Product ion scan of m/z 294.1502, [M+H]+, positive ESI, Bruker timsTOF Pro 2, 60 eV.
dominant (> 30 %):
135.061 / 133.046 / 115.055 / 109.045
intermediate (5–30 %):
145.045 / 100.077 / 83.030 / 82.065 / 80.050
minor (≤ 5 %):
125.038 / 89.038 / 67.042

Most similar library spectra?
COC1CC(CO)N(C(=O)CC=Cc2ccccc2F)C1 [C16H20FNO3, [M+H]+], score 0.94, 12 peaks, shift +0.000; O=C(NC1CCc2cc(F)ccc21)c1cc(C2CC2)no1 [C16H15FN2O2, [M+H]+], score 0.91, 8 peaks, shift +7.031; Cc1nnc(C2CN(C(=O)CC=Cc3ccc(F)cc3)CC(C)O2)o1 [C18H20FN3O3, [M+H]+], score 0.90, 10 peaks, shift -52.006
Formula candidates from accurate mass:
C16H20FNO3 (+0.7 ppm), C12H19N7S (+2.2 ppm), C11H24ClN5S (-4.0 ppm), C9H17F2N7O2 (+6.0 ppm), C14H20ClN5 (+7.5 ppm); 19 CHNOPSFCl formulas within 10 ppm
What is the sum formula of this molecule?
C16H20FNO3
Precursor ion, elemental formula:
C16H21FNO3+
Functional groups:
amide, alcohol, methoxy, benzene ring, pyrrolidine, aryl fluoride
Structural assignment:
COC1CC(CO)N(C(=O)CC=Cc2ccc(F)cc2)C1
